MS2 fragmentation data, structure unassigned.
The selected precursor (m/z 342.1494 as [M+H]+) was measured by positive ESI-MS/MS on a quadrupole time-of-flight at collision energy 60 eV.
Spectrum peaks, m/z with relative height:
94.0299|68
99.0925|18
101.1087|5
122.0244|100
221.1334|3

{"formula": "C15H23N3O4S", "groups": "amide; phenol; sulfonamide; pyridine", "smiles": "CCCCS(=O)(=O)N1CCCN(C(=O)c2cccnc2O)CC1"}
